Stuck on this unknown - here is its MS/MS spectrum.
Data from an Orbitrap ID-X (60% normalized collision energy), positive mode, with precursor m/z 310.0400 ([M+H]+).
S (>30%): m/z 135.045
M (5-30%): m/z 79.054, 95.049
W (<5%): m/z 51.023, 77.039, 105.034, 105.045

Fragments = 135.045 C8H7O2+, 105.034 C7H5O+, 95.049 C6H7O+, 79.054 C6H7+
Diagnostic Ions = 135.045 = methylenedioxybenzyl or methoxybenzoyl, 77.039 = phenyl
Formula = C15H13Cl2NO2
Groups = secondary amine; benzene ring; aryl chloride
Smiles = Clc1cccc(CNCc2ccc3c(c2)OCO3)c1Cl
